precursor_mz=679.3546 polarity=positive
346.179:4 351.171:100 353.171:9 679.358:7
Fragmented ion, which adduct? [2M+Na]+. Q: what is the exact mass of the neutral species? 328.1821. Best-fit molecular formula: C16H28N2O3S. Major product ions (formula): 351.171 C16H28N2NaO3S+. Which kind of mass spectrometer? Bruker timsTOF Pro 2. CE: 20 eV. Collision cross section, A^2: 260.7.
